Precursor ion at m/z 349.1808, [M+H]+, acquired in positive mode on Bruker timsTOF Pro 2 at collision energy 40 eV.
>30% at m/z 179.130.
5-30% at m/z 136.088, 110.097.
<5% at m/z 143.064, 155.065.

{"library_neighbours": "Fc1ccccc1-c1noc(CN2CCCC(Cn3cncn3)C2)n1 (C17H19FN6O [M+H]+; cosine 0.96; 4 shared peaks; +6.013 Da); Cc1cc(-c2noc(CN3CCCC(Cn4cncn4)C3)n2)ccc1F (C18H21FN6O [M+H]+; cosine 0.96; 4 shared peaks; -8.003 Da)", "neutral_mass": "348.1732", "candidate_formulas": "C16H24N6OS (+0.8 ppm), C21H26F2S (+3.4 ppm), C18H25ClN4O (+5.3 ppm); 49 CHNOPSFCl formulas within 10 ppm", "formula": "C16H24N6OS", "groups": "amide, tertiary amine, piperidine, thiazole", "smiles": "c1(NC(=O)CN2CCCC(Cn3cncn3)C2)nc(CC)c(C)s1"}
